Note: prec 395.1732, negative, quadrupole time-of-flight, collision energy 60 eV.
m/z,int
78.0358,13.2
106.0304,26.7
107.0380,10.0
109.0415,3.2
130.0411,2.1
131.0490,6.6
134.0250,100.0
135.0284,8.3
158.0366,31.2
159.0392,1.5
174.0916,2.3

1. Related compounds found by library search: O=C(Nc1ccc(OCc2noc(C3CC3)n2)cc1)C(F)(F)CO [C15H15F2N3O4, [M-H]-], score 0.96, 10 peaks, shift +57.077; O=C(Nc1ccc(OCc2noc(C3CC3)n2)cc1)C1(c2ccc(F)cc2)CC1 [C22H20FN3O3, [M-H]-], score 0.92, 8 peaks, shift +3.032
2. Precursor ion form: [M-H]-
3. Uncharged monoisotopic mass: 396.1798
4. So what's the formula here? C21H24N4O4
5. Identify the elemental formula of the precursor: C21H23N4O4-
6. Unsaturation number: 12
7. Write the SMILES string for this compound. O=C(Nc1ccc(OCc2noc(C3CC3)n2)cc1)C1CC(=O)N(CC2CC2)C1
